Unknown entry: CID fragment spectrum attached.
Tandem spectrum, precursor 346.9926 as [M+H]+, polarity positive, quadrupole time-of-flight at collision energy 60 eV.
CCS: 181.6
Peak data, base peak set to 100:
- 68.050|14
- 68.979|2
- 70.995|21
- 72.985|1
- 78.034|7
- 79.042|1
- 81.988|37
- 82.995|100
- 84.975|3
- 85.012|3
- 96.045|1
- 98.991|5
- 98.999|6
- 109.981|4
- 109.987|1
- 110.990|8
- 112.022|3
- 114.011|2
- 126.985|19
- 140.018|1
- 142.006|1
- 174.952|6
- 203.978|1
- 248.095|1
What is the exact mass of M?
345.9849
Which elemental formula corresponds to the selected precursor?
C12H12ClN2O4S2+
Note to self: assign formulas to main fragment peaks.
110.990 C5H3OS+, 82.995 C4H3S+, 81.988 C4H2S+
What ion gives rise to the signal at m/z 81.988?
C4H2S+
What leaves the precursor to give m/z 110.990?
C7H9ClN2O3S
Anyone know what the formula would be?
C12H11ClN2O4S2
What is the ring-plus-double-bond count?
8
Contained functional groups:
amide, phenol, sulfonamide, benzene ring, thiophene, aryl chloride
Translate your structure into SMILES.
CNS(=O)(=O)c1csc(C(=O)Nc2ccc(Cl)cc2O)c1
